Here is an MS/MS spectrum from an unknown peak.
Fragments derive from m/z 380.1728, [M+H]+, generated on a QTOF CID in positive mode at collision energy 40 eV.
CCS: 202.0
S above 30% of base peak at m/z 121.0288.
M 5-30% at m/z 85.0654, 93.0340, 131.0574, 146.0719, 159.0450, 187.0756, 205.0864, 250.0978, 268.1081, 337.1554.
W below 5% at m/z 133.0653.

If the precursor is [M+H]+, then M = 380.1728 - 1.0073 = 379.1655 Da.
My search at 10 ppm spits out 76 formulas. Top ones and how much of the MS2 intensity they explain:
C12H23ClFN9O2 +2.1 ppm, 100%
C11H23FN9O3P +2.6 ppm, 100%
C20H21N5O3 +2.9 ppm, 100%
Equal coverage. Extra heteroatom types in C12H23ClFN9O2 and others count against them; C20H21N5O3 stands (+2.9 ppm, RDBE 13).
Main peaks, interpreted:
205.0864 C12H13O3+, loss of C8H9N5
187.0756 C12H11O2+, loss of C8H11N5O
159.0450 C10H7O2+, loss of C10H15N5O
133.0653 C9H9O+, loss of C11H13N5O2
121.0288 C7H5O2+, loss of C13H17N5O
93.0340 C6H5O+, loss of C14H17N5O2
85.0654 C5H9O+, loss of C15H13N5O2
Substructures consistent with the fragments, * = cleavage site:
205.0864 *C(=O)c1cccc(OCC2CCCO2)c1
121.0288 *Oc1cccc(C(*)=O)c1
93.0340 *Oc1cccc(*)c1
85.0654 *CC1CCCO1
The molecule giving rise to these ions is Cc1nnnn1-c1cccc(NC(=O)c2cccc(OCC3CCCO3)c2)c1 (C20H21N5O3).
Exact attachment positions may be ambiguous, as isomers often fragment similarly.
